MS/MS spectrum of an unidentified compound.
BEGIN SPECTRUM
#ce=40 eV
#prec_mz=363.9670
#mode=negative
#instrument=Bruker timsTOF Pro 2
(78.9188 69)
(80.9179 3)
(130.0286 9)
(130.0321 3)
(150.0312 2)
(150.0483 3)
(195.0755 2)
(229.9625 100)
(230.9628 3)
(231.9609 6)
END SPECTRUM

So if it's [M-H]-, the molecule itself is 363.9670 + 1.0073 = 364.9743 Da.
The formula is C12H13BrFNO4S (+2.8 ppm, RDBE 6).
Formulas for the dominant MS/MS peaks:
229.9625 C8H6BrFNO-, loss of C4H6O3S
130.0321 C5H8NOS-, loss of C7H4BrFO3
130.0286 C8H4NO-, loss of C4H8BrFO3S
78.9188 Br-, loss of C12H12FNO4S; bromide
The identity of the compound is c12cc(F)c(Br)cc1N(C(=O)C(C)S(C)(=O)=O)CCO2, formula C12H13BrFNO4S.
